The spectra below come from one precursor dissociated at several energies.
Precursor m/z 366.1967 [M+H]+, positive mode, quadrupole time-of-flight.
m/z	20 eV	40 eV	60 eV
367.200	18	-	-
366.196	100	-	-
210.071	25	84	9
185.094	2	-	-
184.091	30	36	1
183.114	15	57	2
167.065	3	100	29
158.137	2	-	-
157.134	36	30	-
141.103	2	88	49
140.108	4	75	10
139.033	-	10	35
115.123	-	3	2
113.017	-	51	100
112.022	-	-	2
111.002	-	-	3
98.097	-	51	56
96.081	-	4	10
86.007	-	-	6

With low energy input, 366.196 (C17H28N5O2S+) is the prominent product ion; with high energy input, 113.017 (C4H5N2S+) is.
{"fragments": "210.071 C9H12N3OS+; 184.091 C8H14N3S+; 183.114 C9H15N2O2+; 167.065 C8H11N2S+; 157.134 C8H17N2O+; 141.103 C7H13N2O+; 140.108 C8H14NO+; 139.033 C6H7N2S+", "formula": "C17H27N5O2S", "name": "3-[(1-acetylpiperidin-3-yl)methyl]-1-[1-(1,3-thiazol-2-yl)piperidin-4-yl]urea", "smiles": "c1csc(N2CCC(NC(=O)NCC3CCCN(C(C)=O)C3)CC2)n1"}
